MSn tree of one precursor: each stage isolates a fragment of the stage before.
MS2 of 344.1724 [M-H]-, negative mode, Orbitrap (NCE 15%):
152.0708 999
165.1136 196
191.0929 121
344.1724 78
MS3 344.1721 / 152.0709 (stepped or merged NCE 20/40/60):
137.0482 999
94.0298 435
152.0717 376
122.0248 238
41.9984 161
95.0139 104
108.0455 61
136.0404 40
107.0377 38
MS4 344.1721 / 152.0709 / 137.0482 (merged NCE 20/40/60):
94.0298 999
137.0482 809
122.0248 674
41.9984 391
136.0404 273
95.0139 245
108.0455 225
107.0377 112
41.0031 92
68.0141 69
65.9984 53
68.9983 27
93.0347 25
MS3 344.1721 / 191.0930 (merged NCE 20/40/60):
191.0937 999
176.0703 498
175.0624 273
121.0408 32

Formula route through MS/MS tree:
C17H22N5O3-, minus C9H12N4O gives C8H10NO2-, minus CH3 gives C7H7NO2-
C17H22N5O3-, minus C8H11NO2 gives C9H11N4O-
{"formula": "C17H23N5O3", "smiles": "CN(C)c1nc(C)c(NC(=O)Nc2cc(OC)cc(OC)c2)c(C)n1"}
